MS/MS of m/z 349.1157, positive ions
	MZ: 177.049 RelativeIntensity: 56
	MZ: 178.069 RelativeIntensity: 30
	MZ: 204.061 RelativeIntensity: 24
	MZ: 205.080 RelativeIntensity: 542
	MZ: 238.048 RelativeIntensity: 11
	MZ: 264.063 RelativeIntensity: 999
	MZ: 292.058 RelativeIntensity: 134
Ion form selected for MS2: [M+H]+. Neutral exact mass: 348.1079. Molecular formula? C16H20N4OS2. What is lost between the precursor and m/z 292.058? C3H7N. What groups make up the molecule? amide, thioether, thiophene, pyrimidine. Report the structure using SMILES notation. CC(Sc1nc(N)c2c3c(sc2n1)CCCC3)C(=O)NC1CC1. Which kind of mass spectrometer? Bruker timsTOF Pro 2. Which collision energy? 40 eV. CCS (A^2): 182.6.
